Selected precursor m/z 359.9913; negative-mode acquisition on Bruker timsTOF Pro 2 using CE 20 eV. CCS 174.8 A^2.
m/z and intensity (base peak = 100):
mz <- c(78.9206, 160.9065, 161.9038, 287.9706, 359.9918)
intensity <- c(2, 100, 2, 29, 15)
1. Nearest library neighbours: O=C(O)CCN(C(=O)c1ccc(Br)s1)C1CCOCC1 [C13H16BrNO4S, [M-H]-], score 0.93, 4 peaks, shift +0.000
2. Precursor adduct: [M-H]-
3. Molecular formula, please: C13H16BrNO4S
4. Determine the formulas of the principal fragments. 287.9706 C10H11BrNO2S-, 160.9065 C4H2BrS-
5. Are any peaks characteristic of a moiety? 78.9206 = bromide
6. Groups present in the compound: carboxylic acid; amide; thiophene; aryl bromide
7. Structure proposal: O=C(O)CCN(CC1CCCO1)C(=O)c1sccc1Br
